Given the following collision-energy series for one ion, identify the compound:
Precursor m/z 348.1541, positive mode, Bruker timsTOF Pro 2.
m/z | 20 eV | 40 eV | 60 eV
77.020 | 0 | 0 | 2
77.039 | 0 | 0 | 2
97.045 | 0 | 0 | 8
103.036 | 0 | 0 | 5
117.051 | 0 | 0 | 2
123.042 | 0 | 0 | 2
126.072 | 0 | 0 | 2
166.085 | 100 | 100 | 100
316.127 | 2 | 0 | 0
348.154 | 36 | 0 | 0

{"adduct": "[M+H]+", "formula": "C15H20F3N3O3", "smiles": "COC(=O)c1[nH]c(C)cc1NC(=O)CN1CCC(C(F)(F)F)CC1"}
